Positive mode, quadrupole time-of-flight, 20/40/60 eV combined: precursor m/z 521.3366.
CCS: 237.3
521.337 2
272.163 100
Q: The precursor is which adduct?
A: [2M+Na]+
Q: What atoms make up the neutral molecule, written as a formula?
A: C15H23NO2
Q: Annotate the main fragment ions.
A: 272.163 C15H23NNaO2+
